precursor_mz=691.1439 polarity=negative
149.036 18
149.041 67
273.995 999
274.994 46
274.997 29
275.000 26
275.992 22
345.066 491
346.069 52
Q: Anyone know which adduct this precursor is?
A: [2M-H]-
Q: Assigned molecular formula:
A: C14H19ClN2O4S
Q: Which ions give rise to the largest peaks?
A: 273.995 C10H9ClNO4S-
Q: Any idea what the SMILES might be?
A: C1CCN(S(=O)(=O)NCC(Cc2ccc(Cl)cc2)C(=O)O)C1
Q: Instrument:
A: Bruker timsTOF Pro 2
Q: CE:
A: 40 eV
Q: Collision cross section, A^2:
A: 248.6
